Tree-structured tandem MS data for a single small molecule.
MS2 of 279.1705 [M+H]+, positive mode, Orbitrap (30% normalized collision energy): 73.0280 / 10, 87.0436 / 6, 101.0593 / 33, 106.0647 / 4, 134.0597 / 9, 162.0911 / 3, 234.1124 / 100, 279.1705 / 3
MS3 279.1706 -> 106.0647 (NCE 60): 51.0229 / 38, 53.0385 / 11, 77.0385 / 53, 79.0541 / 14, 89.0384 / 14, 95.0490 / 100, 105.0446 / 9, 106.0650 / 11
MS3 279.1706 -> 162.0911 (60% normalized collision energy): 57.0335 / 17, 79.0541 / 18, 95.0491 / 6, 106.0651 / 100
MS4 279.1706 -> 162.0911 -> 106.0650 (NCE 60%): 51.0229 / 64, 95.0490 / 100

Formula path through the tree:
C15H23N2O3+ -(C8H15NO3)-> C7H8N+
C15H23N2O3+ -(C5H11NO2)-> C10H12NO+ -(C3H4O)-> C7H8N+
formula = C15H22N2O3
smiles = CCNCc1ccccc1NC(=O)C1OCCOC1C
